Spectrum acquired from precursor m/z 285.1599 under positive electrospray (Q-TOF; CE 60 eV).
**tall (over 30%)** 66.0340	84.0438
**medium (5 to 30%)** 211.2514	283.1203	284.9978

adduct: [M+H-H2O]+
formula: C17H22N2O3
rdbe: 8
smiles: O=C1CCC(C(=O)N2CCC(c3ccccc3CO)CC2)N1
